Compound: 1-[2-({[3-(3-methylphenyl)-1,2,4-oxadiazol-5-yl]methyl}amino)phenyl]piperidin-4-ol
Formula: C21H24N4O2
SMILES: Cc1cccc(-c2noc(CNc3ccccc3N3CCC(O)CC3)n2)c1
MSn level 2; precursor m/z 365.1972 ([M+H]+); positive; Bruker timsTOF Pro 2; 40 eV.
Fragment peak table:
-----
119.0610 / 0.338
120.0685 / 0.276
121.0759 / 0.162
133.0764 / 0.578
145.0766 / 0.063
146.0838 / 0.106
147.0920 / 0.120
148.0994 / 0.068
149.1076 / 0.138
159.0922 / 0.096
161.1081 / 1.000
169.0765 / 0.071
185.1081 / 0.304
187.1237 / 0.761
192.1263 / 0.084
205.1343 / 0.284
-----
CCS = 185.8
